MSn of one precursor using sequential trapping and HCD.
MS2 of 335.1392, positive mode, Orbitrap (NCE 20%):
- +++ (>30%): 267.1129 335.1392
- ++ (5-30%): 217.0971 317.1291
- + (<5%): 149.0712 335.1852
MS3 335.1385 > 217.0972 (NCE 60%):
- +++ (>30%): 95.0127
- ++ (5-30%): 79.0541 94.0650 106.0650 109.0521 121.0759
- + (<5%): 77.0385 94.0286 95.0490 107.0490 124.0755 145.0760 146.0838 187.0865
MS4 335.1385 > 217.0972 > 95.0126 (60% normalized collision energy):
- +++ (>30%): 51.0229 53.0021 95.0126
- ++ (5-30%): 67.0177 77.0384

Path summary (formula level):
C20H19N2O3+ -(C8H6O)-> C12H13N2O2+ -(C7H10N2)-> C5H3O2+
Question: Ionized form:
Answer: [M+H]+
Question: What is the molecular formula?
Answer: C20H18N2O3
Question: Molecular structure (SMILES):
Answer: Cc1ccc(NC(=O)c2ccco2)cc1NC(=O)Cc1ccccc1
